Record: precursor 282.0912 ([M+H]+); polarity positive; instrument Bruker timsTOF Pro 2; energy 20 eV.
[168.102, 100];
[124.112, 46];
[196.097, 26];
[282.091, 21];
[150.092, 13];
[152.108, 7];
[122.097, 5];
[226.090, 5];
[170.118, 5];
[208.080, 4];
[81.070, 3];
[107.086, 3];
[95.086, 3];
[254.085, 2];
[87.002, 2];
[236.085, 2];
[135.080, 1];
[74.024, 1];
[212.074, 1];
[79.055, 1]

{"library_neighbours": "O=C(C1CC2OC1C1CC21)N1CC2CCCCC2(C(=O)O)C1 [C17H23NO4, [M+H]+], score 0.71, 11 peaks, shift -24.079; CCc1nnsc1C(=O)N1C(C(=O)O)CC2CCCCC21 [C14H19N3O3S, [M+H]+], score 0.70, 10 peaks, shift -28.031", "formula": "C12H15N3O3S", "fragments": "196.097 C10H14NO3+; 168.102 C9H14NO2+; 152.108 C9H14NO+; 150.092 C9H12NO+; 124.112 C8H14N+", "smiles": "O=C(O)C1CC2CCCCC2N1C(=O)c1cnns1", "name": "1-(1,2,3-thiadiazole-5-carbonyl)-octahydro-1H-indole-2-carboxylic acid"}
